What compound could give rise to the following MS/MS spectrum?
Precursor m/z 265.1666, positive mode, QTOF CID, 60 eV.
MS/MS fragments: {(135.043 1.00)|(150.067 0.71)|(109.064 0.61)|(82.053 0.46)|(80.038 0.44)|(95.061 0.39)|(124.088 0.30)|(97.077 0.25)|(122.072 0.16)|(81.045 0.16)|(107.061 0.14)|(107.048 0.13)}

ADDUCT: [M+H]+
FORMULA: C13H20N4O2
RDBE: 6
SMILES: CCc1ncc(NC(=O)NC2CCOC2(C)C)cn1
